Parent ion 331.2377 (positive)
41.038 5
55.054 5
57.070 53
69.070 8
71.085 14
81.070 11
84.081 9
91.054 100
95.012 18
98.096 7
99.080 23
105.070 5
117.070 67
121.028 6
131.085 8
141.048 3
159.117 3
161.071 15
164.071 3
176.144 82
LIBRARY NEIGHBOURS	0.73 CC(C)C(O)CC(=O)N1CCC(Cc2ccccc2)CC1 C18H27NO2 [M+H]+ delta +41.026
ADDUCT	[M+H]+
FORMULA	C20H30N2O2
FRAGMENTS	176.144 C12H18N+, 161.071 C9H9N2O+, 117.070 C9H9+, 99.080 C6H11O+, 91.054 C7H7+, 81.070 C6H9+, 71.085 C5H11+, 57.070 C4H9+
SMILES	CC(C)(C)CC(=O)NCC(=O)N1CCCC1CCc1ccccc1
INSTRUMENT	Orbitrap ID-X
COLLISION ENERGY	60% (normalized)
